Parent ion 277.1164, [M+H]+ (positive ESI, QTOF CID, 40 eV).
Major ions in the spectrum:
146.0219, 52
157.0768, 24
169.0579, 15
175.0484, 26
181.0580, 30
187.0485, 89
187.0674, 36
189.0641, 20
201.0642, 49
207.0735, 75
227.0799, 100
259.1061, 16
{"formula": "C12H15F3N2O2", "smiles": "c1ccc(N2CC(OC)CC2CO)nc1C(F)(F)F", "name": "[(2S,4S)-4-methoxy-1-[6-(trifluoromethyl)pyridin-2-yl]pyrrolidin-2-yl]methanol"}
